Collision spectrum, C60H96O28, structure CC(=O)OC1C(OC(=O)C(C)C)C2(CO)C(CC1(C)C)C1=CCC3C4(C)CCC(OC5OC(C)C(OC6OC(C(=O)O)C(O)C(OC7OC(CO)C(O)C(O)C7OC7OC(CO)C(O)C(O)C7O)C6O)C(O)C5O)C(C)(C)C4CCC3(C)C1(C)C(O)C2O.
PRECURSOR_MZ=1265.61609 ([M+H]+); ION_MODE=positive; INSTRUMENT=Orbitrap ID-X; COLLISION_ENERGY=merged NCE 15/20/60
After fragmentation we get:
ms2 <- data.frame(x = c(541.38782, 339.09250, 321.08180, 309.11814, 305.08649, 273.09714, 163.05999, 147.06509, 145.04925, 141.01793, 129.05434, 85.02812),
  I = c(32, 90, 69, 100, 39, 37, 81, 37, 35, 37, 41, 69),
  label = c("C34H53O5+", "C12H19O11+", "C12H17O10+", "C12H21O9+", "C12H17O9+", NA, "C6H11O5+", "C6H11O4+", "C6H9O4+", "C6H5O4+", "C6H9O3+", "C4H5O2+"))
